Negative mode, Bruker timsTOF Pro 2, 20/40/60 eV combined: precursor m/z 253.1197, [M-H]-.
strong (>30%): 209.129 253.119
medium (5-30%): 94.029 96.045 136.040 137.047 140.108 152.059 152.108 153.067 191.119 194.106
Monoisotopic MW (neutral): 254.1267
Report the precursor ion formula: C12H17N2O4-
Which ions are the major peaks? 209.129 C11H17N2O2-, 191.119 C11H15N2O-, 152.059 C7H8N2O2-, 137.047 C7H7NO2-, 96.045 C5H6NO-
Formula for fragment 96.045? C5H6NO-
List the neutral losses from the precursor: CO2 (carbon dioxide) to 209.129
Which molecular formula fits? C12H18N2O4
Index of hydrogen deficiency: 5
Which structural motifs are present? carboxylic acid, amide
Connectivity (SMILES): c1(C(=O)N(CC(=O)O)C(C)CC)c(C)noc1C
